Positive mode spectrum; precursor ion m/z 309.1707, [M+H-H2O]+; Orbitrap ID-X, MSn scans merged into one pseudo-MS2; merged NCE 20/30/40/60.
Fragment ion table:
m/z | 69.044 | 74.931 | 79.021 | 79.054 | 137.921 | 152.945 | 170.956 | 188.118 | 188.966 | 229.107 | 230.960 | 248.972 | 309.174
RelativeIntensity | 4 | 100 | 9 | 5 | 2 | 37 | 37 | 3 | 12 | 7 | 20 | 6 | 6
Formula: C18H22N4O2
Smiles: O=C(NC1CC(Cn2cccn2)CC1O)c1ccnc2c1CCC2
